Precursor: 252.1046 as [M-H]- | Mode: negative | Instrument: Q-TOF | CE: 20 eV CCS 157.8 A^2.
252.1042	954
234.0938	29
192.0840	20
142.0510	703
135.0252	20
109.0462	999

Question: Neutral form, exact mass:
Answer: 253.1114
Question: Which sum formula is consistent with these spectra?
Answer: C13H16FNO3
Question: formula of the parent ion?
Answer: C13H15FNO3-
Question: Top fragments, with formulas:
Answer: 142.0510 C6H8NO3-; 109.0462 C7H6F-
Question: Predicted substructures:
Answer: amide, alcohol, benzene ring, aryl fluoride
Question: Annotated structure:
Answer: O=C(Cc1cccc(F)c1)NC1(CO)CCOC1
